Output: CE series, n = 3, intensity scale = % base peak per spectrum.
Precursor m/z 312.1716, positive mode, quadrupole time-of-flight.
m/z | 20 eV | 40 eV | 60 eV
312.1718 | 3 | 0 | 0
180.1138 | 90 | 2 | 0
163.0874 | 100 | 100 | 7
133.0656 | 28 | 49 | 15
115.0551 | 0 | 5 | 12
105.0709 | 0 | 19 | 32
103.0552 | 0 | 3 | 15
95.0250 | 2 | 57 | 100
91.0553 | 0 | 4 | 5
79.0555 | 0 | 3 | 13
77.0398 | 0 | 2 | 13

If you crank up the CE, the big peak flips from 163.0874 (C9H11N2O+) to 95.0250 (C4H3N2O+).
Adduct	[M+H]+
Fragments	180.1138 C9H14N3O+, 163.0874 C9H11N2O+, 133.0656 C9H9O+, 115.0551 C9H7+, 105.0709 C8H9+, 103.0552 C8H7+, 95.0250 C4H3N2O+, 79.0555 C6H7+
Formula	C18H21N3O2
Name	1-cyclopentyl-N-[(1S,2R)-2-hydroxy-2,3-dihydro-1H-inden-1-yl]-1H-pyrazole-3-carboxamide
Smiles	O=C(NC1c2ccccc2CC1O)c1ccn(C2CCCC2)n1
